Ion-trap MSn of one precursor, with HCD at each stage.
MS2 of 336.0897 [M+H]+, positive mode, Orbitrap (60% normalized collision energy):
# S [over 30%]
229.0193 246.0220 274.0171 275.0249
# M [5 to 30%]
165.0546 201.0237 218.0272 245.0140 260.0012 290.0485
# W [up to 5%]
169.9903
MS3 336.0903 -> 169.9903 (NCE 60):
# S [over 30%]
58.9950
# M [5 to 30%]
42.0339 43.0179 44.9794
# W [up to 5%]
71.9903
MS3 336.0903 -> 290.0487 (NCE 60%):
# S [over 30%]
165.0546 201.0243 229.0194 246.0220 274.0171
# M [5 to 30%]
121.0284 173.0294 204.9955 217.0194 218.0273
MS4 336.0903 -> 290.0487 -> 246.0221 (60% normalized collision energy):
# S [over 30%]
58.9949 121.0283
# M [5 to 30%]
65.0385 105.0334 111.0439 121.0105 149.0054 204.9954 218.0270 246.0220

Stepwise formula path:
C16H18NO5S+ -(C10H14O2)-> C6H4NO3S+
C16H18NO5S+ -(C2H6O)-> C14H12NO4S+ -(C2H4O)-> C12H8NO3S+
Formula	C16H17NO5S
Name	Ethyl 5-(3,4-dimethoxybenzoyl)-2-methyl-1,3-thiazole-4-carboxylate
Smiles	CCOC(=O)c1nc(C)sc1C(=O)c1ccc(OC)c(OC)c1
